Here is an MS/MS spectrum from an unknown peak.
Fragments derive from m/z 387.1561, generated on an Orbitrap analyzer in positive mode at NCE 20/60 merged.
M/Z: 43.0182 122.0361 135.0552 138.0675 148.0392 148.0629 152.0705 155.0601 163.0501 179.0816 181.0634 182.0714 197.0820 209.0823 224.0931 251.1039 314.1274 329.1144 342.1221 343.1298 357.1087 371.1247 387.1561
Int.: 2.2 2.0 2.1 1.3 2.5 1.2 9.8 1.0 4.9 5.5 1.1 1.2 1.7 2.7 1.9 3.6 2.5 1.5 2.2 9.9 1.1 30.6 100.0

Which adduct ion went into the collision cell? [M+H]+
State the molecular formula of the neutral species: C21H18N6O2
Structure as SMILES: O(C)c1ccc(-c2nc3c4cnn(-c5ccccc5C)c4ncn3n2)cc1OC
